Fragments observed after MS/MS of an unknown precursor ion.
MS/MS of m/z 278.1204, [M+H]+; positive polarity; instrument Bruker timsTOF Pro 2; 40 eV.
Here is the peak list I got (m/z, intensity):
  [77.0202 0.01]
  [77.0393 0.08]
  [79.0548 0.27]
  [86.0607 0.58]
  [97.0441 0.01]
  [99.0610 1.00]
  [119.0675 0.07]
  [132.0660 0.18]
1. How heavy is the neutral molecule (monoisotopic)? 277.1126
2. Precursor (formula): C12H18F2NO4+
3. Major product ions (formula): 132.0660 C5H10NO3+, 119.0675 C6H9F2+, 99.0610 C6H8F+, 86.0607 C4H8NO+, 79.0548 C6H7+
4. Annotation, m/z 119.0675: C6H9F2+
5. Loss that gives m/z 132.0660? C7H8F2O
6. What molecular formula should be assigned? C12H17F2NO4
7. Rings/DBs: 4
8. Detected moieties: carboxylic acid, amide, morpholine
9. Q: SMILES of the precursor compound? O=C(O)C1COCCN1C(=O)C1CCC(F)(F)CC1
